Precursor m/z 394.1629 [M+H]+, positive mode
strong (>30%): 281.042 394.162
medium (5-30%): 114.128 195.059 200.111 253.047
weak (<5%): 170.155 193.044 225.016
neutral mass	393.1545
candidate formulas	C13H25Cl2N9O (-0.7 ppm), C19H27N3O2S2 (+2.9 ppm), C11H26F3N7OS2 (-9.2 ppm); 110 CHNOPSFCl formulas within 10 ppm
formula	C19H27N3O2S2
groups	amide, thioether, piperidine, thiophene, pyrimidine
smiles	Cc1sc2nc(CSC(C)C(=O)N3CCC(C)CC3C)[nH]c(=O)c2c1C
instrument	Bruker timsTOF Pro 2
collision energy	20 eV
ccs	194.8
